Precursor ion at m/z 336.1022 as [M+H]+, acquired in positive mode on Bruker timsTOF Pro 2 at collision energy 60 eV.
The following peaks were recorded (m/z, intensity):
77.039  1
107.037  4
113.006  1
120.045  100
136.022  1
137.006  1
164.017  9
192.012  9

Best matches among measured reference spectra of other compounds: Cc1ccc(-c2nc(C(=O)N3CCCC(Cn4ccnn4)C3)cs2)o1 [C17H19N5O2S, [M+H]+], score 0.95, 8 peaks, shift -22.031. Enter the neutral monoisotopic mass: 335.0940. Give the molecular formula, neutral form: C15H17N3O4S. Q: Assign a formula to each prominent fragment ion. 192.012 C9H6NO2S+; 164.017 C8H6NOS+; 107.037 C6H5NO+. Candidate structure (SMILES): Cc1ccc(-c2nc(C(=O)N3CCCC(O)(C(N)=O)C3)cs2)o1.
